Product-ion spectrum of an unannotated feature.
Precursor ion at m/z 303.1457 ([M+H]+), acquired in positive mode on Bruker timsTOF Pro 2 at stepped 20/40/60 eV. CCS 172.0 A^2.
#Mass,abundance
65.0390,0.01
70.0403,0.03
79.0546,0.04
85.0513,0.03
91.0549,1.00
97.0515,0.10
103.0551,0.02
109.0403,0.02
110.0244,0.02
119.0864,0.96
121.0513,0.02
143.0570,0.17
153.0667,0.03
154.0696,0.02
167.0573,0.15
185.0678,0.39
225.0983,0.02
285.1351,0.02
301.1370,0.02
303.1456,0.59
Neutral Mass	302.1379
Precursor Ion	C15H19N4O3+
Fragments	185.0678 C6H9N4O3+; 143.0570 C4H7N4O2+; 119.0864 C9H11+
Formula	C15H18N4O3
Rdbe	9
Groups	carboxylic acid, amide, benzene ring
Smiles	CC(C)(CC(=O)Nc1ncn(CC(=O)O)n1)c1ccccc1
